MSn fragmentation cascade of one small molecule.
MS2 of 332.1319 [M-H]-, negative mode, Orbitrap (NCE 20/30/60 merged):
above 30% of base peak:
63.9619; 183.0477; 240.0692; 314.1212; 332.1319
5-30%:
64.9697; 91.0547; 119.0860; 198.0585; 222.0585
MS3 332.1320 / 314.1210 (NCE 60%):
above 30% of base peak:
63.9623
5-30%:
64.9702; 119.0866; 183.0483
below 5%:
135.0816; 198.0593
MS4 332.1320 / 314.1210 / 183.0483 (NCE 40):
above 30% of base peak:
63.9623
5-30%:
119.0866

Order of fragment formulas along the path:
C18H22NO3S-, minus H2O gives C18H20NO2S-, minus C9H9N gives C9H11O2S-
{"formula": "C18H23NO3S", "smiles": "c1cccc(CC(O)CNS(=O)(=O)c2cc(C)c(C)cc2C)c1"}
